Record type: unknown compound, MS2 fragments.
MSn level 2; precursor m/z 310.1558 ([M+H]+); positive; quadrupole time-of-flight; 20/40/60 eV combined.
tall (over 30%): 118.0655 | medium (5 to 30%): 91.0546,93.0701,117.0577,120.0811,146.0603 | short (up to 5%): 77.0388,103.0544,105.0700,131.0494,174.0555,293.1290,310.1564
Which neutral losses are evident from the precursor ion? H3N (ammonia) to 293.1290. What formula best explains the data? C18H19N3O2. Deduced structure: O=C(N)c1cccc(CCNC(=O)N2Cc3ccccc3C2)c1. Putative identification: N-[2-(3-carbamoylphenyl)ethyl]-2,3-dihydro-1H-isoindole-2-carboxamide.
